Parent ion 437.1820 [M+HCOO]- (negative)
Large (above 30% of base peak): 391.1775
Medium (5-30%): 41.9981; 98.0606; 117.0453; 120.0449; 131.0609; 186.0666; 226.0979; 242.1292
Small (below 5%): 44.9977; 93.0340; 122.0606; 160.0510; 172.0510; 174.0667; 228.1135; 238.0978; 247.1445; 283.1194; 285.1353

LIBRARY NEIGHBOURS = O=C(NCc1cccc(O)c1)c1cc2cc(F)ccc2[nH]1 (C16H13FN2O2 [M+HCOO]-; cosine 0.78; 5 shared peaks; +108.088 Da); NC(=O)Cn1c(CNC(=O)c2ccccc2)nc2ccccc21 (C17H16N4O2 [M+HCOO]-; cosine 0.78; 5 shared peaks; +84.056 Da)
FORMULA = C22H24N4O3
DIAGNOSTIC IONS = 41.9981 = cyanate
SMILES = COc1ccccc1CNC(=O)C1CCCN(C(=O)c2ccc3[nH]ncc3c2)C1
INSTRUMENT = Orbitrap ID-X
COLLISION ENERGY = stepped or merged NCE 15/20/60
